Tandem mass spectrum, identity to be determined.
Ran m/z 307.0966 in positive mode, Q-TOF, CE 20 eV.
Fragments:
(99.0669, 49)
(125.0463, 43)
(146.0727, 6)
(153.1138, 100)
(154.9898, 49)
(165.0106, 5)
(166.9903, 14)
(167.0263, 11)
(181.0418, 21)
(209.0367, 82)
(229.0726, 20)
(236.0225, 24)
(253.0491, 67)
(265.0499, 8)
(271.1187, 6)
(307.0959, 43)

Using [M+H]+, the arithmetic 307.0966 - 1.0073 gives 306.0893 Da for M.
formula_candidates=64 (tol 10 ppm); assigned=C14H15ClN4O2; error=+3.2 ppm; rdbe=9
Observed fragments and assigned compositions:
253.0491 C10H10ClN4O2+, loss of C4H6
209.0367 C11H10ClO2+, loss of C3H6N4
154.9898 C7H4ClO2+, loss of C7H12N4
125.0463 C4H5N4O+, loss of C10H11ClO
99.0669 C3H7N4+, loss of C11H9ClO2
Which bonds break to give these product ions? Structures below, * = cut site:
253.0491 *Oc1cccc(Cl)c1C(=O)Nc1nncn1C
209.0367 *C(=O)c1c(Cl)cccc1OCC1CC1
154.9898 *Oc1cccc(Cl)c1C(*)=O
125.0463 *C(=O)Nc1nncn1C
Annotation: Cn1cnnc1NC(=O)c1c(Cl)cccc1OCC1CC1, C14H15ClN4O2
